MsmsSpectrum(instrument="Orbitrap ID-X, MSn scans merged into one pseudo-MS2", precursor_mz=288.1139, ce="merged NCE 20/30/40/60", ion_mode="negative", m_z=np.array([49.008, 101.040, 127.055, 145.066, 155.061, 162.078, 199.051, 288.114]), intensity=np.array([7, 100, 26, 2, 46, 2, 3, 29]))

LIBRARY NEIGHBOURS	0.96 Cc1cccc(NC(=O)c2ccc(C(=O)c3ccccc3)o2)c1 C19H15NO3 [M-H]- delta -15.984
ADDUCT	[M-H]-
CANDIDATE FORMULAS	C18H15N3O (-1.2 ppm), C8H21F2N5S2 (+1.8 ppm), C7H20FN5O4S (-2.9 ppm), C12H20ClF4N (-3.0 ppm), C13H15F4N3 (+3.3 ppm); 13 CHNOPSFCl formulas within 5 ppm
FORMULA	C18H15N3O
RDBE	13
SMILES	O=C(NCc1ccccc1)c1cnnc(-c2ccccc2)c1
